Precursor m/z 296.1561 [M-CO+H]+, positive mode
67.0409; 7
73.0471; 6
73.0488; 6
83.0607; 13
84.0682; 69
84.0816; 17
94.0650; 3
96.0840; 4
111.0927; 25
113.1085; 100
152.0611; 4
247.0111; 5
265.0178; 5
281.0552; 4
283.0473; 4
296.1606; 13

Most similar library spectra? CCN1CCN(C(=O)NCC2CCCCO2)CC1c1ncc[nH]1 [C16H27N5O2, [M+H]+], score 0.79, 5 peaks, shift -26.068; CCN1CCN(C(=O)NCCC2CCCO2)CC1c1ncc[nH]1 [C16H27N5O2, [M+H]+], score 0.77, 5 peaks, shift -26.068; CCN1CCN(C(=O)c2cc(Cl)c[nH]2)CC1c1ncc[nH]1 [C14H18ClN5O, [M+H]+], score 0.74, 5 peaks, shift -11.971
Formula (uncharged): C16H19F2N3O2
Parent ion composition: C15H20F2N3O+
Peak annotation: 113.1085 C6H13N2+, 111.0927 C6H11N2+, 84.0816 C5H10N+, 84.0682 C4H8N2+, 83.0607 C4H7N2+, 67.0409 C4H5N+
SMILES: O=C(NCCc1cccc(F)c1F)N1CCN(C2CC2)C(=O)C1
Instrument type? Bruker timsTOF Pro 2
Collision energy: stepped 20/40/60 eV
CCS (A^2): 159.5
